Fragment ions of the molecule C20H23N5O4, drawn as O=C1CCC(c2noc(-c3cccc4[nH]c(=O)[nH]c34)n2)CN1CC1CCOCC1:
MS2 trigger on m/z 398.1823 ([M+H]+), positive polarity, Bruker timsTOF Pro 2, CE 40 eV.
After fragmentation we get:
- STRONG [>30%]: 161.0354 [C8H5N2O2+],152.0826 [C7H10N3O+]
- MEDIUM [5-30%]: 312.1095 [C15H14N5O3+],283.0831 [C14H11N4O3+],238.1555 [C12H20N3O2+],221.1289 [C12H17N2O2+],128.1074 [C7H14NO+],124.0875 [C6H10N3+],99.0809 [C6H11O+],81.0699 [C6H9+]
- WEAK [<5%]: 380.1725 [C20H22N5O3+],300.1093 [C14H14N5O3+],284.1143 [C14H14N5O2+],255.0886 [C13H11N4O2+],220.1445 [C12H18N3O+],123.0564 [C6H7N2O+]
